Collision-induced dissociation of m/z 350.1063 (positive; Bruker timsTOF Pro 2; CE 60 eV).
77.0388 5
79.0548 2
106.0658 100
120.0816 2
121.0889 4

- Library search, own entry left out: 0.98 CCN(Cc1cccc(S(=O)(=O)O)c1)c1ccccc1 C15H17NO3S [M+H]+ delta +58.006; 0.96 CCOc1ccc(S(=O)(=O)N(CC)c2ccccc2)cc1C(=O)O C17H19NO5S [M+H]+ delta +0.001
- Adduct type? [M+H]+
- What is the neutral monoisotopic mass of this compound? 349.0984
- Which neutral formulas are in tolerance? C9H21ClFN5O4S (+1.0 ppm), C9H19Cl2F2N7O (-1.7 ppm), C17H19NO5S (+1.8 ppm), C13H10F3N9 (-6.0 ppm), C10H16FN7O4S (+6.2 ppm); 84 CHNOPSFCl formulas within 10 ppm
- Anyone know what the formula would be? C17H19NO5S
- Give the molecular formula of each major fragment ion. 121.0889 C8H11N+, 106.0658 C7H8N+, 77.0388 C6H5+
- Identify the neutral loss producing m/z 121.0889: C9H9O5S
- Any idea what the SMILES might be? CCN(c1ccccc1)S(=O)(=O)c1cc(CC(=O)O)ccc1OC
